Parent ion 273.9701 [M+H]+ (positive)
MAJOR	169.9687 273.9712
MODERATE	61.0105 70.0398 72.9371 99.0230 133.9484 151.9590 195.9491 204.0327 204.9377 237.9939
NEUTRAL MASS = 272.9627
FORMULA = C10H6Cl3N3
CLASS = Benzene and substituted derivatives / Halobenzenes
SMILES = ClC(=Cn1cncn1)c1ccc(Cl)cc1Cl
NAME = Loreclezole
INSTRUMENT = Orbitrap ID-X, MSn scans merged into one pseudo-MS2
COLLISION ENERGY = stepped or merged NCE 20/40/45/60
